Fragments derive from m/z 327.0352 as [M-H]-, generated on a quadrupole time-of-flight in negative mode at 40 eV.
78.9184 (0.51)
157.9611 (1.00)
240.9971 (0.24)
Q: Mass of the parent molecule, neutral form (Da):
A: 328.0423
Q: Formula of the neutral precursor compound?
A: C13H17BrN2O3
Q: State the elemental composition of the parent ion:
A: C13H16BrN2O3-
Q: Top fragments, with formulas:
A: 240.9971 C9H10BrN2O-; 157.9611 C5H5BrN-; 78.9184 Br-
Q: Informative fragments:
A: 78.9184 = bromide
Q: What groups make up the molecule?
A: carboxylic acid; amide; aryl bromide
Q: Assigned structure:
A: CC(CN(C(=O)c1cc(Br)cn1C)C1CC1)C(=O)O
Q: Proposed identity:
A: 3-[1-(4-bromo-1-methyl-1H-pyrrol-2-yl)-N-cyclopropylformamido]-2-methylpropanoic acid
